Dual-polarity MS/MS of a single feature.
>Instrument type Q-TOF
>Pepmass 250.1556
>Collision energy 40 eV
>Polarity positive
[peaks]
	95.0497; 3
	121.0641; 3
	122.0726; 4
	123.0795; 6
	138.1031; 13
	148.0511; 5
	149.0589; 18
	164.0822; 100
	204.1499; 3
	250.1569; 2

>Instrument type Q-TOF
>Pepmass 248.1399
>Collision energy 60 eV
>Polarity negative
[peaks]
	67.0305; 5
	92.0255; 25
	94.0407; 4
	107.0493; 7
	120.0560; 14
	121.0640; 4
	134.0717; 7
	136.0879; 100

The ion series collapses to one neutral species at 249.1483 from 250.1556 as [M+H]+, 249.1472 from 248.1399 as [M-H]-.
So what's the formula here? C13H19N3O2
Major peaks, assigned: from the [M+H]+ precursor, 164.0822 C8H10N3O+, 148.0511 C7H6N3O+, 138.1031 C7H12N3+, 122.0726 C6H8N3+
SMILES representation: C1(Nc2ccnc(C(C)C)n2)CCCC1C(=O)O
